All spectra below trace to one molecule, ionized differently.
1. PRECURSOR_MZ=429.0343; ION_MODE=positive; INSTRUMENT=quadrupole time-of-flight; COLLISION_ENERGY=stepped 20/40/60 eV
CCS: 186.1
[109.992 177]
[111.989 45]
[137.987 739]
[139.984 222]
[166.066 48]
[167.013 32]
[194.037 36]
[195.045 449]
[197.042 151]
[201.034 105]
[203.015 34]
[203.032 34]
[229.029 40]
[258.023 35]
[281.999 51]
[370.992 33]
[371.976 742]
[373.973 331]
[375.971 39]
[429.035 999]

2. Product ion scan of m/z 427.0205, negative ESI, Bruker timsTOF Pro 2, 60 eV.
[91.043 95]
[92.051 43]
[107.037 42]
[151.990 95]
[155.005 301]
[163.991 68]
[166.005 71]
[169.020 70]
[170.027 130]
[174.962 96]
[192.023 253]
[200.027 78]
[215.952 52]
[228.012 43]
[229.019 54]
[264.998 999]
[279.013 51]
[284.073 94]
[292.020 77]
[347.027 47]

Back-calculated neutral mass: 428.0270 from 429.0343 as [M+H]+; 428.0278 from 427.0205 as [M-H]-.
{"formula": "C17H17ClN2O5S2", "fragments": "from the [M-H]- precursor, 192.023 C10H7ClNO-; 174.962 C6H4ClO2S-; 170.027 C7H8NO2S-; 151.990 C7H3ClNO-; 91.043 C6H5N-", "smiles": "CS(=O)(=O)c1ccc(NS(=O)(=O)c2ccc(Cl)c(C(=O)N3CCC3)c2)cc1", "name": "3-(azetidine-1-carbonyl)-4-chloro-N-(4-methanesulfonylphenyl)benzene-1-sulfonamide"}
